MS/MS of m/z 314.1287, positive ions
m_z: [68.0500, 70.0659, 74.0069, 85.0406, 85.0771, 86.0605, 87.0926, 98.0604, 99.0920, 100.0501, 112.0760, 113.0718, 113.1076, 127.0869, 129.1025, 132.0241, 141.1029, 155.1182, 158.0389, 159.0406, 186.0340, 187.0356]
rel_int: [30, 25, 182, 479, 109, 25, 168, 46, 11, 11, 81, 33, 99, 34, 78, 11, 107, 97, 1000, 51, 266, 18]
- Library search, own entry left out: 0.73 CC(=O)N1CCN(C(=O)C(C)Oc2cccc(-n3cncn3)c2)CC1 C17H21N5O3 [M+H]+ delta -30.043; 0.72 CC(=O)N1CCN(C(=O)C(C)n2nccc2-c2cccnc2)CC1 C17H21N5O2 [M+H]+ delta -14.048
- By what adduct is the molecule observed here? [M+H]+
- So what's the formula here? C12H19N5O3S
- Peak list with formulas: 186.0340 C6H8N3O2S+, 158.0389 C5H8N3OS+, 74.0069 C2H4NS+
- What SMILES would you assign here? CC(=O)N1CCN(C(=O)C(C)Sc2n[nH]c(=O)n2C)CC1
- Instrument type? Bruker timsTOF Pro 2
- Collision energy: 40 eV
- CCS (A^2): 164.5
